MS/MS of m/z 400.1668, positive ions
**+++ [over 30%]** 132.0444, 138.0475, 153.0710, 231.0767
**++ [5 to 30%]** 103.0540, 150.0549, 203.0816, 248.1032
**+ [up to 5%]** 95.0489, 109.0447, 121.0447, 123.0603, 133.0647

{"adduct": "[M+H]+", "formula": "C21H22FN3O4", "fragments": "231.0767 C12H11N2O3+, 153.0710 C9H10FO+, 132.0444 C8H6NO+", "smiles": "CCn1c(=O)c2ccccc2n(CC(=O)NC(C)c2cc(F)ccc2OC)c1=O", "instrument": "Orbitrap ID-X", "collision_energy": "stepped or merged NCE 15/20/60"}
